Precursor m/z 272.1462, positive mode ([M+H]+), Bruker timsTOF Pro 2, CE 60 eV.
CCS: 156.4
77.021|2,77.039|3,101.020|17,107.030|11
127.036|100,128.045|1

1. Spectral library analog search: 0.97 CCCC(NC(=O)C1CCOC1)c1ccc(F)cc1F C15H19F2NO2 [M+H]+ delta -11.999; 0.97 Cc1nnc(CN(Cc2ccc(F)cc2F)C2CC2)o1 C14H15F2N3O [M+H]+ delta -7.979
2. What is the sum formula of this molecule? C14H19F2NO2
3. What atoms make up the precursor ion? C14H20F2NO2+
4. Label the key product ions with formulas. 127.036 C7H5F2+, 77.039 C6H5+
5. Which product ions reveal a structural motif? 77.039 = phenyl
6. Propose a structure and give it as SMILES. CC(CCc1ccc(F)c(F)c1)NC(=O)C(C)(C)O
7. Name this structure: N-[4-(3,4-difluorophenyl)butan-2-yl]-2-hydroxy-2-methylpropanamide
